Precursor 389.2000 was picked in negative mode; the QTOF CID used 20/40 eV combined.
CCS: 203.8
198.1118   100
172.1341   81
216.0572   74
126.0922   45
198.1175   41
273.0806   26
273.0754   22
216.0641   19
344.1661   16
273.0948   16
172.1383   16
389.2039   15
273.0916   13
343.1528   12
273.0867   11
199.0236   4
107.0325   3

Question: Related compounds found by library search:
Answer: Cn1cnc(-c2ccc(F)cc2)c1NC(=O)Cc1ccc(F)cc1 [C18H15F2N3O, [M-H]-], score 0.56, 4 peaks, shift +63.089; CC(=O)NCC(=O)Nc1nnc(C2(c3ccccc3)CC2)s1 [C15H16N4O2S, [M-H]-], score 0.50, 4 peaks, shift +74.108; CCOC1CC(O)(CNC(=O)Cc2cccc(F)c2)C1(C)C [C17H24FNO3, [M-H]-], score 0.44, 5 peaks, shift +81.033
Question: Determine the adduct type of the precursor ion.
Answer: [M-H]-
Question: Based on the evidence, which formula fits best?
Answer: C20H27FN4O3
Question: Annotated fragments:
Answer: 198.1118 C10H16NO3-; 172.1341 C9H18NO2-; 126.0922 C7H12NO-
Question: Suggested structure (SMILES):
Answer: n1(-c2ccc(CNC(=O)NCC3(O)CC(OCC)C3(C)C)cc2F)ccnc1
